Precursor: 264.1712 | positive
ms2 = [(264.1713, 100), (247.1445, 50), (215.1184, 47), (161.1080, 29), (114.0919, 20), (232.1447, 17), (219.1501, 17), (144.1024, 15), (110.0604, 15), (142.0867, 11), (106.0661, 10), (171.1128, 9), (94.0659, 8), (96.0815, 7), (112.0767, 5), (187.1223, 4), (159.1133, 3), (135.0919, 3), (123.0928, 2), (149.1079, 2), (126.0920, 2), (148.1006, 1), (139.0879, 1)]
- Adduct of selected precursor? [M+H]+
- Formula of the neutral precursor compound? C14H21N3O2
- Which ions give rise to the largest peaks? 247.1445 C14H19N2O2+; 232.1447 C13H18N3O+; 219.1501 C13H19N2O+; 215.1184 C13H15N2O+; 161.1080 C10H13N2+; 144.1024 C7H14NO2+; 114.0919 C6H12NO+; 110.0604 C6H8NO+
- 2D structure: COCC1(C(N)=O)CCCN1Cc1ccncc1C
- Instrument: Bruker timsTOF Pro 2
- CE: 20 eV
- Collision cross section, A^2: 162.3
